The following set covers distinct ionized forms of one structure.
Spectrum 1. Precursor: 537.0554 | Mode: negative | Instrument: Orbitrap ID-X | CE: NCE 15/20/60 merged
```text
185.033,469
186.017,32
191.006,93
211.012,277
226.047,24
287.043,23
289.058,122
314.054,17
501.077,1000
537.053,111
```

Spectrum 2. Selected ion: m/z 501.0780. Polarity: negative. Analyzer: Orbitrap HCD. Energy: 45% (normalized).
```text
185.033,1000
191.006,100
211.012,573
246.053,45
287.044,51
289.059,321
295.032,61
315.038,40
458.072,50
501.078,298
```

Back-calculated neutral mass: 502.0860 from 537.0554 as [M+Cl]-; 502.0853 from 501.0780 as [M-H]-.
- Give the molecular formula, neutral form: C24H12F6N4O2
- Can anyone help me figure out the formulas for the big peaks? from the [M+Cl]- precursor, 501.077 C24H11F6N4O2-, 211.012 C9H2F3N2O-, 191.006 C9HF2N2O-, 186.017 C8H3F3NO-, 185.033 C8H4F3N2-
- SMILES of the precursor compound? N#Cc1ccc(NC(=O)c2cccc(C(=O)Nc3ccc(C#N)c(C(F)(F)F)c3)c2)cc1C(F)(F)F
- Common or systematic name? DJ-V-159
